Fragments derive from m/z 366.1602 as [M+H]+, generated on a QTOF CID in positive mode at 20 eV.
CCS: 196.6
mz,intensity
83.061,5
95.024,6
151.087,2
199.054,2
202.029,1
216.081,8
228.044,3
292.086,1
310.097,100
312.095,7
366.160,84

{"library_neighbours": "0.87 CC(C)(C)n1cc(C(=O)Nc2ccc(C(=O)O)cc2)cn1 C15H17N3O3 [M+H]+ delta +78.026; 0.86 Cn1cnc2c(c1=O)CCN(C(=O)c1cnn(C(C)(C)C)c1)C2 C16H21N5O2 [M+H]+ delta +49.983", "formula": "C16H23N5O3S", "smiles": "Cn1cc(C2CS(=O)(=O)CCN2C(=O)c2cnn(C(C)(C)C)c2)cn1", "name": "4-(1-tert-butyl-1H-pyrazole-4-carbonyl)-3-(1-methyl-1H-pyrazol-4-yl)-1lambda6-thiomorpholine-1,1-dione"}
